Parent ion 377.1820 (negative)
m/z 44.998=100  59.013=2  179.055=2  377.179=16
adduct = [M+HCOO]-
formula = C16H28O7
fragments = 44.998 CHO2-
np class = Terpenoids / Monoterpenoids
smiles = C(COC1OC(CO)C(O)C(O)C1O)=C(C)C(O)CC=C(C)C
name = Rosiridin
main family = Crassulaceae
instrument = Orbitrap ID-X
collision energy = NCE 15/20/60 merged
